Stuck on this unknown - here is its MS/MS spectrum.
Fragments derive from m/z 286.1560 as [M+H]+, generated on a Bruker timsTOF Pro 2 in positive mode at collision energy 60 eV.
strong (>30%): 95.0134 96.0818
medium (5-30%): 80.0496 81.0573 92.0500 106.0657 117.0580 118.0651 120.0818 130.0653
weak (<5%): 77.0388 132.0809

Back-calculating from [M+H]+, 286.1560 - 1.0073 yields a neutral mass of 285.1487 Da.
Exam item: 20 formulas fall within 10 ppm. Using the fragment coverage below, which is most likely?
C13H20FN3O3 -0.5 ppm, 96%
C14H24NO3P -2.3 ppm, 96%
C16H19N3O2 +3.5 ppm, 100%
C11H20ClN7 +6.5 ppm, 96%
Since C16H19N3O2 explains more fragment intensity than any rival, it was chosen (+3.5 ppm, RDBE 9).
Consistent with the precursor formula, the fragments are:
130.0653 C9H8N+, loss of C7H12N2O2
120.0818 C8H10N+, loss of C8H10N2O2
118.0651 C8H8N+, loss of C8H12N2O2
117.0580 C8H7N+, loss of C8H13N2O2
96.0818 C6H10N+, loss of C10H10N2O2
95.0134 C5H3O2+, loss of C11H17N3
92.0500 C6H6N+, loss of C10H14N2O2
81.0573 C5H7N+, loss of C11H13N2O2
80.0496 C5H6N+, loss of C11H14N2O2
Substructures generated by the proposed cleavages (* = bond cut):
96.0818 *CC1CCN(C)C1*
95.0134 *C(=O)c1ccoc1
92.0500 *C(*)c1cccnc1
81.0573 *C1CCN(C)C1*
On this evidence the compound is N-{[(2R,3S)-1-methyl-2-(pyridin-3-yl)pyrrolidin-3-yl]methyl}furan-3-carboxamide (C16H19N3O2), SMILES C1(c2cccnc2)C(CNC(=O)c2ccoc2)CCN1C.
